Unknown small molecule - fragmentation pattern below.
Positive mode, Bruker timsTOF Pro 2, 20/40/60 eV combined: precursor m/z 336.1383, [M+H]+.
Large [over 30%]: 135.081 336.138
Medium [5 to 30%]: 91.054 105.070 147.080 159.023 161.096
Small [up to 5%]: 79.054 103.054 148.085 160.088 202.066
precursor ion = C16H22N3O3S+
formula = C16H21N3O3S
smiles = COc1ccc2c(c1)N(S(=O)(=O)c1cn(C)c(C)n1)CCCC2
